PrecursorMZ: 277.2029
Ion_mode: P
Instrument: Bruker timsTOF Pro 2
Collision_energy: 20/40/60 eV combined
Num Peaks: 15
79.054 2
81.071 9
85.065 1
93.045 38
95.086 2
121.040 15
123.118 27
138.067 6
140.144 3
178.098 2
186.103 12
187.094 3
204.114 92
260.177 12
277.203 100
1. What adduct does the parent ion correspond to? [M+H]+
2. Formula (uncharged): C15H24N4O
3. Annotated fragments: 260.177 C15H22N3O+, 204.114 C11H14N3O+, 186.103 C11H12N3+, 138.067 C6H8N3O+, 123.118 C9H15+, 121.040 C6H5N2O+, 93.045 C5H5N2+, 81.071 C6H9+
4. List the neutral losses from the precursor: H3N (ammonia) to 260.177
5. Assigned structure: Cc1cnc(C(=O)NC2CC(C)(C)NC(C)(C)C2)cn1
